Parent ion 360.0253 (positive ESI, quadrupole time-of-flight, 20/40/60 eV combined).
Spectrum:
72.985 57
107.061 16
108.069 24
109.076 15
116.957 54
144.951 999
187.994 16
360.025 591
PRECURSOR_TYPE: [M+H]+
Assigned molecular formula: C13H14ClN3O3S2
Connectivity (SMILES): s1c(Cl)ccc1C(=O)N1CCS(=O)(=O)CC1c1cnn(C)c1
